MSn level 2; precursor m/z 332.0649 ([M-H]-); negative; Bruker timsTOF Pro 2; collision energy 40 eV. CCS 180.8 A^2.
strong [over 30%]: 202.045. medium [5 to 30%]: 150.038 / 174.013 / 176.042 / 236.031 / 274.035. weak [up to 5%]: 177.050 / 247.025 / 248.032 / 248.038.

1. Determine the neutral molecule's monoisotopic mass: 333.0718
2. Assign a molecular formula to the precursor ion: C14H14N5OS2-
3. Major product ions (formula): 202.045 C10H8N3S-, 176.042 C9H8N2S-, 174.013 C8H4N3S-
4. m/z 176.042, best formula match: C9H8N2S-
5. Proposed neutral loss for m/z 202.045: C4H6N2OS
6. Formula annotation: C14H15N5OS2
7. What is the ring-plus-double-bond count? 10
8. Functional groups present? aniline nitrogen, thioether, thiophene, pyrimidine
9. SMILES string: Cc1nnc(CSc2nc(N)c3c4c(sc3n2)CCCC4)o1
